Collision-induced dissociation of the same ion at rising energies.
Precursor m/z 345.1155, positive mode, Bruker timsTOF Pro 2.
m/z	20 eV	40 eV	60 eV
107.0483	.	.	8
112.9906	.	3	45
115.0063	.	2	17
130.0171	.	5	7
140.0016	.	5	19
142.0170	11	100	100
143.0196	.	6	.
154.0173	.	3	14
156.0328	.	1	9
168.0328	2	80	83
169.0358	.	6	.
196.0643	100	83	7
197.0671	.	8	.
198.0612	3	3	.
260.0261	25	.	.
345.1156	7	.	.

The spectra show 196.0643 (C9H11ClN3+) as the strongest signal at low energy, with 142.0170 (C5H5ClN3+) taking its place at high energy.
{"adduct": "[M+H]+", "fragments": "260.0261 C9H11ClN3O2S+, 196.0643 C9H11ClN3+, 168.0328 C7H7ClN3+, 154.0173 C6H5ClN3+, 142.0170 C5H5ClN3+, 140.0016 C5H3ClN3+, 115.0063 C4H4ClN2+, 112.9906 C4H2ClN2+", "formula": "C14H21ClN4O2S", "name": "5-chloro-2-[4-(piperidine-1-sulfonyl)piperidin-1-yl]pyrimidine", "smiles": "O=S(=O)(C1CCN(c2ncc(Cl)cn2)CC1)N1CCCCC1"}
